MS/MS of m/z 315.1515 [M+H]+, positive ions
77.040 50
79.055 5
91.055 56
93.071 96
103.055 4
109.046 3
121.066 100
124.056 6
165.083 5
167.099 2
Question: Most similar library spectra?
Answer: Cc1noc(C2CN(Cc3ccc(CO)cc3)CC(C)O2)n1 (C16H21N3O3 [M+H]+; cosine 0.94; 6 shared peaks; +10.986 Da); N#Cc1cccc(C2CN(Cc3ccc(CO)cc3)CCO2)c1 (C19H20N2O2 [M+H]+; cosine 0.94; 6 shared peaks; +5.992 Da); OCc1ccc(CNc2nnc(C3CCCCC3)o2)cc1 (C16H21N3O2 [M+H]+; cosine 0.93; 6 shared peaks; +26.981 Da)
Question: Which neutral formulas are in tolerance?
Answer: C12H27ClN2O3S (+3.6 ppm), C18H19FN2O2 (+3.7 ppm), C13H25F2O4P (-5.2 ppm); 40 CHNOPSFCl formulas within 10 ppm
Question: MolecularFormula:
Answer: C18H19FN2O2
Question: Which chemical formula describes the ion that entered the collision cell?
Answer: C18H20FN2O2+
Question: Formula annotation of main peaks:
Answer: 165.083 C9H10FN2+, 124.056 C7H7FN+, 103.055 C8H7+
Question: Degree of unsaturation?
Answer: 10
Question: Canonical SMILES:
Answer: O=C1NCCN(Cc2ccc(CO)cc2)C1c1ccccc1F
Question: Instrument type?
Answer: Bruker timsTOF Pro 2
Question: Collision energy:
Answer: 40 eV
Question: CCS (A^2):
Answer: 174.0
